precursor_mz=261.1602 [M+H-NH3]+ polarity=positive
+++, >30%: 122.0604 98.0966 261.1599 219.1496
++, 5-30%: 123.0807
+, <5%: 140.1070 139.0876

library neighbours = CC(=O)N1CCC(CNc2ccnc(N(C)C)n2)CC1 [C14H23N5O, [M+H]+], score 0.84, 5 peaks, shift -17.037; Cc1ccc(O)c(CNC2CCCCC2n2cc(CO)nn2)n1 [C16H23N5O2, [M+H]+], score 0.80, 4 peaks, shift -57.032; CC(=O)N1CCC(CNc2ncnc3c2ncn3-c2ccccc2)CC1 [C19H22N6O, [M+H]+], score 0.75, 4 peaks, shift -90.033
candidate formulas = C8H23N9S (-0.9 ppm), C15H23N3O2 (+1.6 ppm), C14H28ClNO2 (-5.0 ppm); 7 CHNOPSFCl formulas within 10 ppm
formula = C15H23N3O2
fragments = 219.1496 C13H19N2O+, 122.0604 C7H8NO+, 98.0966 C6H12N+
rdbe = 6
smiles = Cc1cc(C)c(C(=O)NC2(CC(N)=O)CCCCC2)[nH]1
instrument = Bruker timsTOF Pro 2
collision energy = 20 eV
ccs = 159.8
